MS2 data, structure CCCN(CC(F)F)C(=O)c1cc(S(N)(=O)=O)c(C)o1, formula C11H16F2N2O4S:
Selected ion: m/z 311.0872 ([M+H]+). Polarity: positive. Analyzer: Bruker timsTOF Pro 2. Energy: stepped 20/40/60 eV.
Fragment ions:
LOW (below 5%) at m/z 88.0198 108.0252 134.0418 144.9961 189.9991 204.0474 249.0339.
MID (5-30%) at m/z 79.0182 123.0082 170.9750 252.0144 269.0407 294.0605.
HIGH (above 30% of base peak) at m/z 188.0018 311.0880.
